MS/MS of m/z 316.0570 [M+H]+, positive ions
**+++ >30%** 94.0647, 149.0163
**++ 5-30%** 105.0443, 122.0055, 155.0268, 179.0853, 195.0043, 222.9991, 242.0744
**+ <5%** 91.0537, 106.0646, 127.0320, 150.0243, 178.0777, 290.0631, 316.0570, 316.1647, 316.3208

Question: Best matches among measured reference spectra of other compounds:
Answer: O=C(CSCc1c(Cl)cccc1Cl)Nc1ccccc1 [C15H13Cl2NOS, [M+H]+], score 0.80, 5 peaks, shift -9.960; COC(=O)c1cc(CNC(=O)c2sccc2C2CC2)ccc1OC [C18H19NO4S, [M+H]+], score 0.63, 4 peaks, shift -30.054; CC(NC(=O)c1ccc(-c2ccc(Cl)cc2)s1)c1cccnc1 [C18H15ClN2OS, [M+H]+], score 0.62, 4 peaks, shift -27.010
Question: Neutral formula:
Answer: C15H13N3OS2
Question: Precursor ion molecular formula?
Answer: C15H14N3OS2+
Question: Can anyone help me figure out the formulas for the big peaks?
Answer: 195.0043 C8H7N2S2+, 149.0163 C7H5N2S+, 94.0647 C6H8N+
Question: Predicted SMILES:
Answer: O=C(CSCc1ccc2nsnc2c1)Nc1ccccc1
Question: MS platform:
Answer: Orbitrap ID-X
Question: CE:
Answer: stepped or merged NCE 20/30/60
